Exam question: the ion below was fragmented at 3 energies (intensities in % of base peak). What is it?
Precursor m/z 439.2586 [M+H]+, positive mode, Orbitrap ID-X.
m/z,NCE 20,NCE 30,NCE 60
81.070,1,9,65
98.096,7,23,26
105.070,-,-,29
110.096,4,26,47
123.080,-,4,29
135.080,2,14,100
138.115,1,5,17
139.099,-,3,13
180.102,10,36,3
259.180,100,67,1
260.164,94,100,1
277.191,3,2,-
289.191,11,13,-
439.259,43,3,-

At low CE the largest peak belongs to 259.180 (C16H23N2O+); by high CE, 135.080 (C9H11O+) is largest.
Write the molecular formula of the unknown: C26H34N2O4. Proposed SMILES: Cc1ccc(C)c(OCC(=O)NC2CCCCC2NC(=O)COc2cc(C)ccc2C)c1.
